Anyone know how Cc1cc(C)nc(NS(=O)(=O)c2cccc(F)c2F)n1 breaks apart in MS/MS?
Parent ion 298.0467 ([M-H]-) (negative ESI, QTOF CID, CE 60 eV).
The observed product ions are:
BIG PEAKS (over 30%)	106.041
MID-SIZE PEAKS (5 to 30%)	93.014	122.073	128.030	128.032
SMALL PEAKS (up to 5%)	77.965	105.045	113.022	149.058	150.046	153.058	159.037	194.075	199.058
